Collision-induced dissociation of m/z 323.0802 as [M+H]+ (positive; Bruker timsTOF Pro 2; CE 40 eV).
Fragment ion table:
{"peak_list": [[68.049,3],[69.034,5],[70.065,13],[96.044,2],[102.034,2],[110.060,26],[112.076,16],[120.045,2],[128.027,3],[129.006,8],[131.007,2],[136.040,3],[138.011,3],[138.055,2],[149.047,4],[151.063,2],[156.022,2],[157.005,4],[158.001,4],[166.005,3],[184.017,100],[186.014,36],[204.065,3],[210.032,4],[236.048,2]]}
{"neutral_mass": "322.0720", "precursor_ion": "C15H16ClN2O4+", "fragments": "184.017 C8H7ClNO2+, 158.001 C6H5ClNO2+, 112.076 C6H10NO+, 110.060 C6H8NO+, 70.065 C4H8N+", "formula": "C15H15ClN2O4", "rdbe": "9", "groups": "amide; benzene ring; aryl chloride", "name": "N-(7-chloro-2,3-dihydro-1,4-benzodioxin-6-yl)-2-(3,5-dimethyl-1,2-oxazol-4-yl)acetamide", "smiles": "Cc1noc(C)c1CC(=O)Nc1cc2c(cc1Cl)OCCO2"}
